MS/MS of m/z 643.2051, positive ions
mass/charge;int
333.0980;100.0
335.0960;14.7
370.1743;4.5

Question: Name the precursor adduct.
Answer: [2M+Na]+
Question: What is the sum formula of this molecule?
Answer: C15H19ClN2O3
Question: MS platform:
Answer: Bruker timsTOF Pro 2
Question: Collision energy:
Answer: 20 eV
Question: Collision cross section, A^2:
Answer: 242.5
